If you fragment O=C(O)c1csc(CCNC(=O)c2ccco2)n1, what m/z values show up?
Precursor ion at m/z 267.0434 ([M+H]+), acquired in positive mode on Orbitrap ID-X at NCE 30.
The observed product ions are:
mz[156.0114] = 100 [C6H6NO2S+], mz[112.0394] = 6 [C5H6NO2+], mz[205.0434] = 6 [C10H9N2OS+], mz[138.0011] = 2 [C6H4NOS+]
